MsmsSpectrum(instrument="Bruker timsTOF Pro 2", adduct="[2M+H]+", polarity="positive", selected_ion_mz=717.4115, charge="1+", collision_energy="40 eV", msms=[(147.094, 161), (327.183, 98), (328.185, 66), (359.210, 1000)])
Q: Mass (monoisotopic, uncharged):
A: 358.2005
Q: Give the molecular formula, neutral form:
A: C19H26N4O3
Q: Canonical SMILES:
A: COC1CC(c2nc(C)c(C)[nH]2)N(C(=O)c2cc(O)nc(C(C)C)c2)C1
